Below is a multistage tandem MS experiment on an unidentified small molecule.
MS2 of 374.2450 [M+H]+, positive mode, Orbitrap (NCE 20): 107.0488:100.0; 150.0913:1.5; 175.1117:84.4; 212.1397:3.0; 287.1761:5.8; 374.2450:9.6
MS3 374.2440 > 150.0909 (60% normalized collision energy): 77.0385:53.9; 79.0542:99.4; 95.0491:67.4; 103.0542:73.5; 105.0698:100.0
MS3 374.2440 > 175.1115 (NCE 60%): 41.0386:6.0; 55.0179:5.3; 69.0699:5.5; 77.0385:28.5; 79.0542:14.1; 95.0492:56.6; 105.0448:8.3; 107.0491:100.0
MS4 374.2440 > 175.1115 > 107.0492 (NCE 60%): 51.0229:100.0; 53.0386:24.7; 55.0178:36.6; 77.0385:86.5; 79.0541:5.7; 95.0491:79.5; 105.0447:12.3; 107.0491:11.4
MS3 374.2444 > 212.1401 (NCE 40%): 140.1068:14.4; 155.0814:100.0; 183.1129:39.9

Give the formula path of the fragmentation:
C21H32N3O3+ -(C12H20N2O2)-> C9H12NO+
C21H32N3O3+ -(C9H17N3O2)-> C12H15O+ -(C5H8)-> C7H7O+
C21H32N3O3+ -(C11H14O)-> C10H18N3O2+
Formula: C21H31N3O3
Smiles: O=C(NCc1ccc(OC2CCCC2)cc1)N1CCC(N2CCOCC2)C1
